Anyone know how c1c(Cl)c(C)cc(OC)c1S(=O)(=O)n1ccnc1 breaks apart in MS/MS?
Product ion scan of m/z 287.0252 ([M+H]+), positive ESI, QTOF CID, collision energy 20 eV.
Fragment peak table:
{"mz": [91.055,119.049,125.016,127.031,155.027,171.021,218.988,287.026],
 "intensity": [127,45,121,203,175,220,999,151],
 "ann": ["C7H7+","C8H7O+","C7H6Cl+","C7H8Cl+","C8H8ClO+","","C8H8ClO3S+","C11H12ClN2O3S+"]}
CCS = 160.4
